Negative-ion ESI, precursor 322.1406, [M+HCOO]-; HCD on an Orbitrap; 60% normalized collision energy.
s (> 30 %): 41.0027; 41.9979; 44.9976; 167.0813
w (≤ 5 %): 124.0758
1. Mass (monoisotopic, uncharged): 277.1426
2. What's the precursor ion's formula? C15H20N3O5-
3. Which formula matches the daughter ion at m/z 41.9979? CNO-
4. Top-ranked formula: C14H19N3O3
5. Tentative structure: NC(=O)C1(NC(=O)c2cc(C3CC3)no2)CCCCC1
